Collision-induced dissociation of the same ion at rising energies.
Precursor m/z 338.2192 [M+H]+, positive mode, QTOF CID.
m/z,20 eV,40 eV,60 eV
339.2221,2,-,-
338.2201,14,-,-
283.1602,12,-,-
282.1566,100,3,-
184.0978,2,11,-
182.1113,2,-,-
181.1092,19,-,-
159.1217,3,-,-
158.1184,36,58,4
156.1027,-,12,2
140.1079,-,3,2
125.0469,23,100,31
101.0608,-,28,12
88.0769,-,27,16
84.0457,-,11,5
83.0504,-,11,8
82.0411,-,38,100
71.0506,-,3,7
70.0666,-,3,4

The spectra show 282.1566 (C12H20N5O3+) as the strongest signal at low energy, with 82.0411 (C3H4N3+) taking its place at high energy.
fragments	282.1566 C12H20N5O3+; 184.0978 C9H14NO3+; 181.1092 C8H13N4O+; 158.1184 C8H16NO2+; 156.1027 C8H14NO2+; 125.0469 C4H5N4O+; 101.0608 C5H9O2+; 88.0769 C4H10NO+
formula	C16H27N5O3
smiles	CC1CN(C(=O)NCc2ncnn2C(C)(C)C)CC2(CCOC2)O1
